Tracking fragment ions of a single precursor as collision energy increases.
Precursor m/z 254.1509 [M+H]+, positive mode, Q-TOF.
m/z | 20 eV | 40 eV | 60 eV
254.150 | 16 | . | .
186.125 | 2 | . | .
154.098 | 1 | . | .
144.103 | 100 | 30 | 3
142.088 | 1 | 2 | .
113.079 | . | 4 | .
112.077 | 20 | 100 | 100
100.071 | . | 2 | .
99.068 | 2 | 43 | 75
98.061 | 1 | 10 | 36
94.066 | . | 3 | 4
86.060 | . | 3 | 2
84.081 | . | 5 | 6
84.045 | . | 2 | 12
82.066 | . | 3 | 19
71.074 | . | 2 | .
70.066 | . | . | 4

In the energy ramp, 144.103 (C7H14NO2+) starts as the base peak and 112.077 (C6H10NO+) ends as it.
FRAGMENTS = 144.103 C7H14NO2+; 112.077 C6H10NO+; 99.068 C5H9NO+; 98.061 C5H8NO+; 84.045 C4H6NO+; 82.066 C5H8N+
FORMULA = C12H19N3O3
SMILES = COCC1CN(Cc2noc(C3CC3)n2)CCO1
